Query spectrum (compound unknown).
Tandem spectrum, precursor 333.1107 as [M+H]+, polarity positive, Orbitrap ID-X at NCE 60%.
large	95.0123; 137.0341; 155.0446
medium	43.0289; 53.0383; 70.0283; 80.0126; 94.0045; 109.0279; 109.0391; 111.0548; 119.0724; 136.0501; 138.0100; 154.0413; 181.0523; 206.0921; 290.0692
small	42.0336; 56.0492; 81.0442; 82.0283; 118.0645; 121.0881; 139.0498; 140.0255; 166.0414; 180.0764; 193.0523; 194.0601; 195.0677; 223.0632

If [M+H]+ is correct, the neutral compound is 333.1107 - 1.0073 = 332.1034 Da.
Mass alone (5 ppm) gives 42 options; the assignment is C16H17ClN4O2, error -1.7 ppm, RDBE 10.
The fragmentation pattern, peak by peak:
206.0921 C10H12N3O2+, loss of C6H6ClN
181.0523 C9H10ClN2+, loss of C7H8N2O2
154.0413 C8H9ClN+, loss of C8H9N3O2
137.0341 C6H5N2O2+, loss of C10H13ClN2
119.0724 C8H9N+, loss of C8H9ClN3O2
111.0548 C5H7N2O+, loss of C11H11ClN2O
109.0391 C5H5N2O+, loss of C11H13ClN2O
70.0283 C3H4NO+, loss of C13H14ClN3O
53.0383 C4H5+, loss of C12H13ClN4O2
The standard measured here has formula C16H17ClN4O2 and structure Cn1nc(C(=O)N2CCN(c3ccccc3Cl)CC2)ccc1=O.
